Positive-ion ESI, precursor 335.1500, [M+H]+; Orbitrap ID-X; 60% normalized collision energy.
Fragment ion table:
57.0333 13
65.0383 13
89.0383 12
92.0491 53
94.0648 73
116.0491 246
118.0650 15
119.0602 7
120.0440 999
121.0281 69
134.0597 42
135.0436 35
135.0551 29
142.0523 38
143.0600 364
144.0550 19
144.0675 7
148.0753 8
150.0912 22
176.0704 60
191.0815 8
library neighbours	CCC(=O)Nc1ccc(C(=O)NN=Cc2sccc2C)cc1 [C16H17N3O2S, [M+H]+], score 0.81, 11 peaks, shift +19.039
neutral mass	334.1430
candidate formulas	C19H18N4O2 (-0.8 ppm), C12H23F4N2O2P (-1.8 ppm), C9H24F2N6OS2 (+1.8 ppm), C14H26F4S2 (+4.5 ppm); 28 CHNOPSFCl formulas within 5 ppm
formula	C19H18N4O2
groups	amide, benzene ring, indole
smiles	CCC(=O)Nc1ccc(C(=O)NN=Cc2c[nH]c3ccccc23)cc1
